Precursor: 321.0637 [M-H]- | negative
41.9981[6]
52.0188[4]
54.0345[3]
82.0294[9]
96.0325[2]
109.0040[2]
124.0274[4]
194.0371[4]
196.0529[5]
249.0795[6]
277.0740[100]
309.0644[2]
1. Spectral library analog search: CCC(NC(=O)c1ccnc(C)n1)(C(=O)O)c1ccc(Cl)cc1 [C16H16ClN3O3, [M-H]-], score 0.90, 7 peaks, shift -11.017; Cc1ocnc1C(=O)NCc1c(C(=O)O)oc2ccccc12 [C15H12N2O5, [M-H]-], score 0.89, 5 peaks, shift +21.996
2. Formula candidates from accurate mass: C17H6N8 (-1.8 ppm), C6H14ClF3N8S (+2.2 ppm), C8H20ClFN4O2S2 (+3.0 ppm), C15H15ClN2O4 (-3.3 ppm), C7H20FN4O3PS2 (+3.5 ppm); 41 CHNOPSFCl formulas within 5 ppm
3. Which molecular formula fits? C15H15ClN2O4
4. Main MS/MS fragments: 277.0740 C14H14ClN2O2-, 249.0795 C13H14ClN2O-, 196.0529 C10H11ClNO-, 82.0294 C4H4NO-, 41.9981 CNO-
5. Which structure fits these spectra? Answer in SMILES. CCC(NC(=O)c1ncoc1C)(C(=O)O)c1ccc(Cl)cc1
6. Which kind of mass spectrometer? Orbitrap ID-X
7. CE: merged NCE 15/20/60
